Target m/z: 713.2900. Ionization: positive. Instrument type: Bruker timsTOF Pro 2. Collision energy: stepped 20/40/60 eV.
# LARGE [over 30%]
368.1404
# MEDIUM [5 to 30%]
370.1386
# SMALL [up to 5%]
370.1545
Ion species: [2M+Na]+. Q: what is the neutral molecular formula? C18H23N3O2S.
